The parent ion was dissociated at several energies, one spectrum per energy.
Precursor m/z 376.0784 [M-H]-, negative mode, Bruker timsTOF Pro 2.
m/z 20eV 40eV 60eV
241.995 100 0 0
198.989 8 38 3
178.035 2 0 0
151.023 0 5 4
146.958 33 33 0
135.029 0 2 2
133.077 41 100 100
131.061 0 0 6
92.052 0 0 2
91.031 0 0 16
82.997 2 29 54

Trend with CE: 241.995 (C9H8NO3S2-) dominant early, 133.077 (C8H9N2-) dominant late.
Fragments: 241.995 C9H8NO3S2-, 198.989 C8H7O2S2-, 146.958 C4H3O2S2-, 133.077 C8H9N2-, 91.031 C5H3N2-, 82.997 C4H3S-
Formula: C17H19N3O3S2
Name: 1-(6-cyclopropylpyridin-2-yl)-3-[(2S,4S)-2-methyl-1,1-dioxo-2H,3H,4H-1lambda6-thieno[2,3-b]thiopyran-4-yl]urea
Smiles: CC1CC(NC(=O)Nc2cccc(C3CC3)n2)c2ccsc2S1(=O)=O
